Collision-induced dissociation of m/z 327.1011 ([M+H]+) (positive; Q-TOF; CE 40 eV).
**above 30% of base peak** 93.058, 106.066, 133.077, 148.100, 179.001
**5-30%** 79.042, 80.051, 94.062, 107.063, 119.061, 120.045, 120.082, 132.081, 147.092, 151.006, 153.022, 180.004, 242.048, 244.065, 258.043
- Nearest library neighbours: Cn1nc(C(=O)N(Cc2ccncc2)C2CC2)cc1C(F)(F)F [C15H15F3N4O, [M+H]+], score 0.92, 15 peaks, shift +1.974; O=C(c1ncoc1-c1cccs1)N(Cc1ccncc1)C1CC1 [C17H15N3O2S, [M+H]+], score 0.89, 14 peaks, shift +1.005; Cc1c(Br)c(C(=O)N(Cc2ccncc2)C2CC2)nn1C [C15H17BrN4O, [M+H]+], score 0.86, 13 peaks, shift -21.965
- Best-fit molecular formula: C17H15ClN4O
- What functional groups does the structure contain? amide, pyridine, pyrazole, aryl chloride
- What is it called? 5-chloro-N-cyclopropyl-N-[(pyridin-4-yl)methyl]pyrazolo[1,5-a]pyridine-2-carboxamide
- Tentative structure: O=C(c1cc2cc(Cl)ccn2n1)N(Cc1ccncc1)C1CC1
